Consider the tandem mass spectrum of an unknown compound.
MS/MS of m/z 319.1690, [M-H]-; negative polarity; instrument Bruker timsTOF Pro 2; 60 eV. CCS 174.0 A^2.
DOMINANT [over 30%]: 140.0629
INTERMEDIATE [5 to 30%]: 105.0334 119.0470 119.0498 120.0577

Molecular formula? C15H21FN6O. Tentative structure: Cc1nc(C)c(F)c(NCC2CC(c3nncn3C)CC2O)n1.
